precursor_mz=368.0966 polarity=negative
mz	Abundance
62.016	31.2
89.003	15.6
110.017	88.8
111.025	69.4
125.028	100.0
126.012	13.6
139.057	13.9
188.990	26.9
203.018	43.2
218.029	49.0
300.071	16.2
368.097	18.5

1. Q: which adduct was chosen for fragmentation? [M-H]-
2. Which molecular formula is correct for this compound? C17H20FNO5S
3. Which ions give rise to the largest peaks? 218.029 C8H9FNO3S-, 203.018 C8H8FO3S-, 111.025 C6H4FO-, 110.017 C6H3FO-, 62.016 C5H2-
4. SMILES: CCOc1ccc(S(=O)(=O)NCC(O)(c2ccco2)C2CC2)cc1F
5. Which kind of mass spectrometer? Orbitrap ID-X, MSn scans merged into one pseudo-MS2
6. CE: merged NCE 20/30/40/60
